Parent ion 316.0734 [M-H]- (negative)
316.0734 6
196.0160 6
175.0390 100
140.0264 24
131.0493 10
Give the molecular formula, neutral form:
C17H16ClNO3
Which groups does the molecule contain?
carboxylic acid; ketone; aniline nitrogen; benzene ring; aryl chloride
Q: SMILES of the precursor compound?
c1ccccc1C(=O)CC(Nc1cccc(Cl)c1C)C(=O)O
MS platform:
Orbitrap ID-X
Energy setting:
merged NCE 15/20/60
